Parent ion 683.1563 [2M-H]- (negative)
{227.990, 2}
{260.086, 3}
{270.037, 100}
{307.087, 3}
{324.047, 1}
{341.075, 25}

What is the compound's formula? C13H18N4O3S2
Elemental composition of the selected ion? C26H35N8O6S4-
Give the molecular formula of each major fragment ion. 341.075 C13H17N4O3S2-; 270.037 C10H12N3O2S2-; 260.086 C13H14N3OS-
Propose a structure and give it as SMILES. C(N)(=O)CCSc1nc2cc(S(N)(=O)=O)ccc2n1CCC
Which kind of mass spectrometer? Bruker timsTOF Pro 2
Energy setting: 60 eV
Collision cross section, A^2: 242.7
